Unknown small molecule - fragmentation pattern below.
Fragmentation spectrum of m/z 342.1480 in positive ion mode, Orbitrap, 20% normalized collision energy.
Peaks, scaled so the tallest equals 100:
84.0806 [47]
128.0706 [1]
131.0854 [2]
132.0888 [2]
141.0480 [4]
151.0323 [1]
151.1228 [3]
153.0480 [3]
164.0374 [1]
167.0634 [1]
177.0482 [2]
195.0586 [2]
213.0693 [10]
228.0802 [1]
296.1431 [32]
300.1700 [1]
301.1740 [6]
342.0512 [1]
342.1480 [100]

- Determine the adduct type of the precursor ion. [M+H]+
- Formula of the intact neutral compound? C15H23N3O4S
- Deduced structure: Cn1cc(S(=O)(=O)N2CCCCC2C(=O)O)c(C2CCCC2)n1
